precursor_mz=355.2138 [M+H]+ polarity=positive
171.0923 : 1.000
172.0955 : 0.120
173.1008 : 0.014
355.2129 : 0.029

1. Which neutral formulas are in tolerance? C20H26N4O2 (+2.7 ppm), C17H32F2O3S (+7.1 ppm), C18H25F3N4 (+9.6 ppm); 37 CHNOPSFCl formulas within 10 ppm
2. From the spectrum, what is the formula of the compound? C20H26N4O2
3. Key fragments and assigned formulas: 171.0923 C11H11N2+
4. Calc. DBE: 10
5. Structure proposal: C1CN(C(=O)C2CCCO2)CCN1Cc1cn(C)nc1-c1ccccc1
6. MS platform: Bruker timsTOF Pro 2
7. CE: 20 eV
8. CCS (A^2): 186.8
